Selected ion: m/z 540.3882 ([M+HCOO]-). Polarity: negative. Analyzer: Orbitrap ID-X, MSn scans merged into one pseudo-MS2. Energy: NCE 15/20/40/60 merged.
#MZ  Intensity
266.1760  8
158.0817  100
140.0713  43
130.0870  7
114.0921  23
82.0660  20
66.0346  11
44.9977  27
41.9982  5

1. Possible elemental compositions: C30H54FNOS (-2.1 ppm), C30H51F2NO2 (+2.4 ppm), C33H50FNO (+4.8 ppm), C29H53NO5 (-4.8 ppm); 15 CHNOPSFCl formulas within 5 ppm
2. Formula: C29H53NO5
3. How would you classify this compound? Amino acids, peptides, and analogues
4. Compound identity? orlistat
5. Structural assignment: CCCCCCCCCCCC(CC1OC(=O)C1CCCCCC)OC(=O)C(CC(C)C)NC=O
